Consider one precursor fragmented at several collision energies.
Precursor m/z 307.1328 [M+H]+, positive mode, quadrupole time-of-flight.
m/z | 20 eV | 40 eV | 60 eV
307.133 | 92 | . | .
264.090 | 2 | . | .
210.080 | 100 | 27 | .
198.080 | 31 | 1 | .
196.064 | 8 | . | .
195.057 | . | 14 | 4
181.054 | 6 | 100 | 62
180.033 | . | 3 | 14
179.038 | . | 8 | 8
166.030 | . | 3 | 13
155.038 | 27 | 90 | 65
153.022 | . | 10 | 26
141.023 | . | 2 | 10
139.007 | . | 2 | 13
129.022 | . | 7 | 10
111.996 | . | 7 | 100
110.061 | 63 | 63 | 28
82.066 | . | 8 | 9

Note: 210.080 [C10H13ClN3+] is the top peak at low CE, replaced by 111.996 [C5H3ClN+] once the energy is high.
FORMULA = C15H19ClN4O
SMILES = Cc1nc(CN2CCN(c3ccc(Cl)cn3)CC2)oc1C
